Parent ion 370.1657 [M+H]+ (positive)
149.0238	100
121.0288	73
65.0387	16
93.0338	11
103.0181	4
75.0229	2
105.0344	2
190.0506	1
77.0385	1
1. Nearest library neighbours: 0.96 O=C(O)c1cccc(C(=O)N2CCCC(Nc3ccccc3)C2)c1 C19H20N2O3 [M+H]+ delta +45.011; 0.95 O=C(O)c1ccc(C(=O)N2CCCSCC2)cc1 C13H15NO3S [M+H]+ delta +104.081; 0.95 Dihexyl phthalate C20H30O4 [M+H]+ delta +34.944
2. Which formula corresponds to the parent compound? C21H23NO5
3. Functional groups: carboxylic acid, amide, benzene ring, piperidine
4. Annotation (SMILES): CCOc1ccccc1OC1CCN(C(=O)c2ccc(C(=O)O)cc2)CC1
5. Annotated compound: 4-[4-(2-ethoxyphenoxy)piperidine-1-carbonyl]benzoic acid
6. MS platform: Bruker timsTOF Pro 2
7. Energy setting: 60 eV
8. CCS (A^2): 192.6
